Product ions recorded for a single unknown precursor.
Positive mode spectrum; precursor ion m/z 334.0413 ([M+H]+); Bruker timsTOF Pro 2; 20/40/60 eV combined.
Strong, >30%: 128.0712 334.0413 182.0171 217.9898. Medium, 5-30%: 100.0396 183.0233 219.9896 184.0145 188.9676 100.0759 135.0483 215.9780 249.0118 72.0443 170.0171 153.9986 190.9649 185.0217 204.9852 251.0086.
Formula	C14H14Cl2FNO3
Smiles	C1COC(c2cc(F)c(Cl)cc2Cl)CN1C1CCOC1=O
